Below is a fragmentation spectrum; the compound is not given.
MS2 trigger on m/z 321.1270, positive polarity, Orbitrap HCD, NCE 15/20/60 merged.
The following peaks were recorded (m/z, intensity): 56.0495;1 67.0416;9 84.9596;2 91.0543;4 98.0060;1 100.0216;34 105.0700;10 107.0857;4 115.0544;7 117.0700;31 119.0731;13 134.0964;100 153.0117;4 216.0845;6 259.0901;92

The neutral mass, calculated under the [M+H]+ assumption, is 321.1270 - 1.0073 = 320.1197 Da.
Got 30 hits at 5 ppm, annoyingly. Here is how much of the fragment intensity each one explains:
C8H22ClFN6O2S -0.1 ppm, 74%
C16H20N2O3S +0.8 ppm, 99%
C9H20N8OS2 -1.3 ppm, 66%
C11H21ClN6OS +3.5 ppm, 95%
C10H21N6O2PS +4.0 ppm, 99%
Coverage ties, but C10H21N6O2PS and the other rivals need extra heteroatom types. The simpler C16H20N2O3S is right (+0.8 ppm; RDBE 8).
Subformula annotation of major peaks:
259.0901 C14H15N2OS+, loss of C2H6O2
153.0117 C6H5N2OS+, loss of C10H16O2
134.0964 C9H12N+, loss of C7H9NO3S
119.0731 C8H9N+, loss of C8H12NO3S
117.0700 C9H9+, loss of C7H12N2O3S
115.0544 C9H7+, loss of C7H14N2O3S
105.0700 C8H9+, loss of C8H12N2O3S
100.0216 C4H6NS+, loss of C12H15NO3
91.0543 C7H7+, loss of C9H14N2O3S; benzyl/tropylium
Candidate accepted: Cc1ccc(C(CNC(=O)Nc2cccs2)OCCO)cc1, C16H20N2O3S.
